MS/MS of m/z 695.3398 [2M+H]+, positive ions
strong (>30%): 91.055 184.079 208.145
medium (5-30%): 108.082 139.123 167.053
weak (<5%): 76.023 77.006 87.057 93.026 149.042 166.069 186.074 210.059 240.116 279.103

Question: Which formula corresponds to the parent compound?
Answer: C18H25N3O2S
Question: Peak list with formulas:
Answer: 208.145 C11H18N3O+; 184.079 C9H14NOS+; 167.053 C9H11OS+; 139.123 C8H15N2+; 91.055 C7H7+
Question: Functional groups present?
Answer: nitrile; urea; benzene ring
Question: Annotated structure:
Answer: N#CC1CCC(CNC(=O)NCCS(=O)Cc2ccccc2)CC1
Question: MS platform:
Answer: Bruker timsTOF Pro 2
Question: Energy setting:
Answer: 60 eV
Question: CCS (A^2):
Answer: 255.4
